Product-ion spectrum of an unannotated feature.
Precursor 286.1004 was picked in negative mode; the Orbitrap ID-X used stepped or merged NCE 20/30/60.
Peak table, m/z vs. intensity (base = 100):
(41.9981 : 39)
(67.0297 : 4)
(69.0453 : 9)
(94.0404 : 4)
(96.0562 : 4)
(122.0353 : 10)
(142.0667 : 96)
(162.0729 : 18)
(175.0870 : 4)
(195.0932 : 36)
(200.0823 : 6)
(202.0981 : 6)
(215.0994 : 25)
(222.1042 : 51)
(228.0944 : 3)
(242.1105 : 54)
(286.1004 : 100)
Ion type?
[M-H]-
So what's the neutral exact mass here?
287.1081
Any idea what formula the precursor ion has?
C12H14F2N3O3-
Interpreted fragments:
242.1105 C11H14F2N3O-; 222.1042 C11H13FN3O-; 202.0981 C11H12N3O-; 200.0823 C11H10N3O-; 195.0932 C10H12FN2O-; 122.0353 C5H4N3O-; 69.0453 C3H5N2-; 41.9981 CNO-
Which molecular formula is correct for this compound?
C12H15F2N3O3
Which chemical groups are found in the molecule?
carboxylic acid, amide, pyrazole
Structural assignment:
FC1(F)CCC(C(=O)Nc2cnn(CC(=O)O)c2)CC1
